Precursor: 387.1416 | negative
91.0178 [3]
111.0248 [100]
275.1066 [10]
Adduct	[M-H]-
Neutral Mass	388.1468
Candidate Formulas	C10H26ClN8O4P (-3.7 ppm), C17H25FN2O5S (+5.3 ppm), C12H23ClF6N4O (+6.2 ppm); 123 CHNOPSFCl formulas within 10 ppm
Formula	C17H25FN2O5S
Fragments	275.1066 C11H19N2O4S-; 111.0248 C6H4FO-
Smiles	CCS(=O)(=O)N1CCC(N(CCOc2ccccc2F)CC(=O)O)CC1
Instrument	Bruker timsTOF Pro 2
Collision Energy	stepped 20/40/60 eV
Ccs	199.5
